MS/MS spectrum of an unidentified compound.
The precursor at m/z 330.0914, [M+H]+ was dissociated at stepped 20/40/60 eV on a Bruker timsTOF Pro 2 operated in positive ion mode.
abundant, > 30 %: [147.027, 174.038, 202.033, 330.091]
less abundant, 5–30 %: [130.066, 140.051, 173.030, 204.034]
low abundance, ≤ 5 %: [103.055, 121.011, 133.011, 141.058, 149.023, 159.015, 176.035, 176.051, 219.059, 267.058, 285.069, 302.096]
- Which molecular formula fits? C16H15N3O3S
- What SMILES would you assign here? Cc1nc(-c2cccs2)ccc1C(=O)NC1CCC(=O)NC1=O
- Known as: N-(2,6-dioxopiperidin-3-yl)-2-methyl-6-(thiophen-2-yl)pyridine-3-carboxamide
